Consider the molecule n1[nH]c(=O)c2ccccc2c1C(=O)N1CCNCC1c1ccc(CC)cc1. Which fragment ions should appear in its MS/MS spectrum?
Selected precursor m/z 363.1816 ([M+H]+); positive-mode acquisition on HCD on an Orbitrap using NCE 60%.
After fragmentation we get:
  45.0335|13
  117.0448|5 C7H5N2+
  130.0288|13 C8H4NO+
  145.0397|20 C8H5N2O+
  163.0503|8
  172.0507|100 C9H6N3O+
  216.0771|10 C11H10N3O2+
